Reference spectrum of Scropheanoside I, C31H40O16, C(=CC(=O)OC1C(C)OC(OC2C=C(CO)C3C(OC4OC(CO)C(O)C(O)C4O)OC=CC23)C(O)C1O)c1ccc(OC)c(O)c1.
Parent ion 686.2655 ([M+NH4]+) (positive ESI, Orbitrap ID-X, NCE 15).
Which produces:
+++ [over 30%]: 323.1129 [C16H19O7+]
++ [5 to 30%]: 149.0596 [C9H9O2+] 177.0550 [C10H9O3+] 287.0919 [C16H15O5+] 305.1027 [C16H17O6+] 341.1234 [C16H21O8+]
+ [up to 5%]: 131.0491 [C9H7O+] 167.0703 [C9H11O3+] 243.1017 [C15H15O3+] 261.1126 [C15H17O4+]
